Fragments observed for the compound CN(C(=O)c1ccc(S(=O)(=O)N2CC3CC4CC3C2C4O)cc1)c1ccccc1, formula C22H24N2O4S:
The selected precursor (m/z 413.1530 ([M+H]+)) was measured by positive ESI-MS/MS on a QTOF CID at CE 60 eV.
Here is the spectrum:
104.026	130	C7H4O+
151.055	264
152.063	999
153.070	895
167.074	128
179.050	304	C13H7O+
209.084	435
242.118	156
